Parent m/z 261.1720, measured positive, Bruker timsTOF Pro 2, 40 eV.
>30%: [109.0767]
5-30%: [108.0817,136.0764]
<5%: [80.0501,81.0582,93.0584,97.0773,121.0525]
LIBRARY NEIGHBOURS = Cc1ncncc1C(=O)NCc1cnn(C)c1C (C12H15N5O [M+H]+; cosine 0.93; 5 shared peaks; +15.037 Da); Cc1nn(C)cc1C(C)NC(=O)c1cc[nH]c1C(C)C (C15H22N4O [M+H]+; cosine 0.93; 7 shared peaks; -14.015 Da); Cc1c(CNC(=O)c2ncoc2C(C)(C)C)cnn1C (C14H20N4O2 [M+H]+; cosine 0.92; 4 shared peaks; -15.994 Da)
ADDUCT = [M+H]+
FORMULA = C14H20N4O
FRAGMENTS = 136.0764 C8H10NO+, 109.0767 C6H9N2+, 108.0817 C7H10N+, 80.0501 C5H6N+
NAME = N-[(1,5-dimethyl-1H-pyrazol-4-yl)methyl]-2-(propan-2-yl)-1H-pyrrole-3-carboxamide
SMILES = n1(C)ncc(CNC(=O)c2cc[nH]c2C(C)C)c1C
